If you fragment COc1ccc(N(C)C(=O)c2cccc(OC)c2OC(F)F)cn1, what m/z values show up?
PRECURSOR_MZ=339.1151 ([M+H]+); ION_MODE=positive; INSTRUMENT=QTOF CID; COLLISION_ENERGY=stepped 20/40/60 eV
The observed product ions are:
mz,intensity,formula
77.0385,4,C6H5+
95.0292,3,
110.0165,6,
119.0131,7,C7H3O2+
123.0529,3,
125.0482,3,
137.0711,13,C7H9N2O+
138.0117,10,
149.0476,5,C8H7NO2+
151.0405,11,
153.0351,4,C8H6FO2+
153.0465,7,
154.0526,7,
164.0715,6,
169.0779,82,
194.0613,5,C10H9FNO2+
201.0365,15,C9H7F2O3+
214.0680,23,C10H10F2NO2+
319.1093,17,C16H16FN2O4+
339.1158,100,C16H17F2N2O4+
